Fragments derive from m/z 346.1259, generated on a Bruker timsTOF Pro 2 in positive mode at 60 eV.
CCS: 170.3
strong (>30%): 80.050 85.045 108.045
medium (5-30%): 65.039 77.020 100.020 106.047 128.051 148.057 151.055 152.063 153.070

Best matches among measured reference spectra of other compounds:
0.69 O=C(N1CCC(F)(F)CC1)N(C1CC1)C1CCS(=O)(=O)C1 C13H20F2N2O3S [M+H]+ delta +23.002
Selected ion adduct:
[M+H]+
Possible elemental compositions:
C19H17F2NO3 (+2.8 ppm), C16H22Cl2FN3 (+3.3 ppm), C13H28ClNO3S2 (-3.7 ppm), C11H25ClN3O5P (-9.9 ppm); 69 CHNOPSFCl formulas within 10 ppm
Formula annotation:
C19H17F2NO3
Peak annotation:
152.063 C12H8+, 108.045 C6H6NO+, 85.045 C5H6F+, 80.050 C5H6N+, 77.020 C3H3F2+
Structure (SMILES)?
c1ccc(-c2ccccc2C(=O)N2CCCC(F)(F)C2)c(C(=O)O)c1
